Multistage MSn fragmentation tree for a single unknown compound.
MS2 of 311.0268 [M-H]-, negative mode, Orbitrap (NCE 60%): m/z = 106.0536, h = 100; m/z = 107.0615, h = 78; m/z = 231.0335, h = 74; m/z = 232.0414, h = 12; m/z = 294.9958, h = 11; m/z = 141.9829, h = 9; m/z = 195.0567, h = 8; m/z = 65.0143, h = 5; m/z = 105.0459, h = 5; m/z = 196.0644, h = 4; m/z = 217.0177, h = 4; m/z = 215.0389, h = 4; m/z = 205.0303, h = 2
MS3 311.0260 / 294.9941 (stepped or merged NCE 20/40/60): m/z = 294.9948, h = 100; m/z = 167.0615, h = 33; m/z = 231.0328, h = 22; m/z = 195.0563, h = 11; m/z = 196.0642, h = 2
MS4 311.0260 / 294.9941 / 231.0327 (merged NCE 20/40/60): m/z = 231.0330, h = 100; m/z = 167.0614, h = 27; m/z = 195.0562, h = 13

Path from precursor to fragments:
C13H12ClN2O3S-, minus CH4 gives C12H8ClN2O3S-
FORMULA	C13H13ClN2O3S
SMILES	COc1ccc(Cl)cc1S(=O)(=O)Nc1ccnc(C)c1
